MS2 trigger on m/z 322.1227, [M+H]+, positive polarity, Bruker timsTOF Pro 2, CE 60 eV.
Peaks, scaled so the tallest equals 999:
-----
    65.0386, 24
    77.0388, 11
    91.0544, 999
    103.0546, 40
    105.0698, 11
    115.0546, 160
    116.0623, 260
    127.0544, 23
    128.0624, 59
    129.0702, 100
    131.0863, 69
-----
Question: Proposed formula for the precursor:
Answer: C15H20N3O3S+
Question: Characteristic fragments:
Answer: 91.0544 = benzyl/tropylium
Question: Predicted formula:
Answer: C15H19N3O3S
Question: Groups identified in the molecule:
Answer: aniline nitrogen; sulfonamide; benzene ring
Question: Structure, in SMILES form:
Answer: CCCc1nnc(NS(=O)(=O)c2cccc3c2CCCC3)o1
